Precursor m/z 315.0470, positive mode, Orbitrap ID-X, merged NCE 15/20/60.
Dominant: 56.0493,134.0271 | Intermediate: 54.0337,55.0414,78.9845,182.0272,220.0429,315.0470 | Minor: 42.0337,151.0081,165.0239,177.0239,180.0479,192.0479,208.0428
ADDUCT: [M+H]+
FORMULA: C12H14N2O4S2
SMILES: COc1cccc2sc(OC3CN(S(C)(=O)=O)C3)nc12
